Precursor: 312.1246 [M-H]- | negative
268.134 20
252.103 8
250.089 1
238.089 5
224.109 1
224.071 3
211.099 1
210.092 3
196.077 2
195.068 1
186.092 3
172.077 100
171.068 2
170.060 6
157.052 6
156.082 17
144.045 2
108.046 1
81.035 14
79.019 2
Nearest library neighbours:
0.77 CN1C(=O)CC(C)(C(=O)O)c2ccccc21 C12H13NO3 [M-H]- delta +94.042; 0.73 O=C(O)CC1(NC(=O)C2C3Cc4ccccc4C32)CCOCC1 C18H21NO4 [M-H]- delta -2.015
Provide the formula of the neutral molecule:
C18H19NO4
What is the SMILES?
COc1ccc2c(c1)C1(CC1)CN(Cc1ccc(C(=O)O)o1)C2
Instrument:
Bruker timsTOF Pro 2
CE:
40 eV
Collision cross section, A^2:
175.6
